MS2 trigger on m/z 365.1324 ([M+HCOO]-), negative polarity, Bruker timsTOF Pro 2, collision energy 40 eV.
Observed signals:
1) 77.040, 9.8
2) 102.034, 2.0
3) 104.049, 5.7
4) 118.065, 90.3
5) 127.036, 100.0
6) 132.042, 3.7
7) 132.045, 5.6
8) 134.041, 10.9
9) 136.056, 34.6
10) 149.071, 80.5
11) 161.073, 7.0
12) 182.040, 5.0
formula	C17H18F2N2O2
smiles	O=C(NCCc1cc(F)ccc1F)NC(CO)c1ccccc1
